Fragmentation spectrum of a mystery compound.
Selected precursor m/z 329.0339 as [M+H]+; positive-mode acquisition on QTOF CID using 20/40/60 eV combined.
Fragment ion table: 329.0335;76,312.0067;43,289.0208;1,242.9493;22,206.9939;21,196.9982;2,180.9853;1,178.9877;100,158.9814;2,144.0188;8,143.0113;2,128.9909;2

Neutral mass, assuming [M+H]+: 329.0339 - 1.0073 = 328.0266 Da.
Taking C11H12ClF3N2O2S from the 108 candidates at 10 ppm (+1.9 ppm error, RDBE 5).
Sub-formulas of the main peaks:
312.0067 C11H10ClF3NO2S+, loss of ammonia (H3N)
242.9493 C7H3ClF3O2S+, loss of C4H10N2
178.9877 C7H3ClF3+, loss of C4H10N2O2S
Fragment-to-structure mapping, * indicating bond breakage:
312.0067 *C1CCN(S(=O)(=O)c2ccc(Cl)c(C(F)(F)F)c2)C1
242.9493 *S(=O)(=O)c1ccc(Cl)c(C(F)(F)F)c1
178.9877 *c1ccc(Cl)c(C(F)(F)F)c1
The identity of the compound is NC1CCN(S(=O)(=O)c2ccc(Cl)c(C(F)(F)F)c2)C1, formula C11H12ClF3N2O2S.
